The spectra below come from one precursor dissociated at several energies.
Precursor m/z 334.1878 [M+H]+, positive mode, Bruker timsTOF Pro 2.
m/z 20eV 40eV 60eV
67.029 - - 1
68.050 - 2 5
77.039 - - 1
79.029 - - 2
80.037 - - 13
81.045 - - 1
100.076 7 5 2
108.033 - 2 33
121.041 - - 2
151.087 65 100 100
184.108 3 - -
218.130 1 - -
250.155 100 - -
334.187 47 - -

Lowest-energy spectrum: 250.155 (C13H20N3O2+) on top. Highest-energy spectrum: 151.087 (C8H11N2O+) on top.
Q: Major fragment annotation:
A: 250.155 C13H20N3O2+; 151.087 C8H11N2O+; 80.037 C4H4N2+
Q: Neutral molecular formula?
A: C16H23N5O3
Q: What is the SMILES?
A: COC1CC(c2nc(C)no2)N(C(=O)c2cc(CC(C)C)n[nH]2)C1
